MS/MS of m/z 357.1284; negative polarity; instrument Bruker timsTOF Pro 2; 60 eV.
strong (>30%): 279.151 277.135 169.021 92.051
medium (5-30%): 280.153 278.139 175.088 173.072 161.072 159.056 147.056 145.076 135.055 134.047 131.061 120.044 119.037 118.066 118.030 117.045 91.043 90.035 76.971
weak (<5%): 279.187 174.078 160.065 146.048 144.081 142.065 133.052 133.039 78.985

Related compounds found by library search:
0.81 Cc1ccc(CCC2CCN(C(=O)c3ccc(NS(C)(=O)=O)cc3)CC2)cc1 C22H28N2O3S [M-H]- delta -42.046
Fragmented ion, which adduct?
[M-H]-
Theoretical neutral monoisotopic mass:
358.1351
Anyone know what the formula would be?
C19H22N2O3S
Which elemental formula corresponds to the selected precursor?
C19H21N2O3S-
Product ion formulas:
279.151 C18H19N2O-, 277.135 C18H17N2O-, 92.051 C6H6N-
Suggested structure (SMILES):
c1(NS(C)(=O)=O)ccc(C(=O)N2CCC(c3ccccc3)C2C)cc1
